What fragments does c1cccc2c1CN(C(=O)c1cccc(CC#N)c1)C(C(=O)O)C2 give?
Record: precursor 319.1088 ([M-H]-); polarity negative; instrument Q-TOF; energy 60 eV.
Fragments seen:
                   MZ    relative abundance            annotation
              77.0419                    50
             102.0345                    24                C7H4N-
             103.0551                    40                 C8H7-
             115.0418                   171
             115.0572                    71                 C9H7-
             116.0497                   999                C8H6N-
             128.0494                   126                C9H6N-
             130.0649                    44                C9H8N-
             141.0467                   158               C9H5N2-
             144.0453                   179               C9H6NO-
             156.0442                   158              C10H6NO-
             157.0532                    41              C10H7NO-
             158.0613                    84              C10H8NO-
             230.0941                    22
             246.0956                    20
